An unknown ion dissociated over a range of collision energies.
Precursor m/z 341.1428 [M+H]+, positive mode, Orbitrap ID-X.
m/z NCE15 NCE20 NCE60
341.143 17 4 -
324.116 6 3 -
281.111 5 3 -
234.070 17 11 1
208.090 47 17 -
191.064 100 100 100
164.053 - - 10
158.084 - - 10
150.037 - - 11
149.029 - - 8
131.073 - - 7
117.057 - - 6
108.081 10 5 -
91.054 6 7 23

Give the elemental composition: C18H20N4OS
Inferred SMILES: Cn1cc(-c2ccc(CCNC(=O)NCc3ccccc3)s2)cn1
